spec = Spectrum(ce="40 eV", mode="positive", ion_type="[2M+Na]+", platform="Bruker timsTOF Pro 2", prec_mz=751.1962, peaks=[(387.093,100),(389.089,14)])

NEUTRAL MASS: 364.1028
FORMULA: C16H20N4O2S2
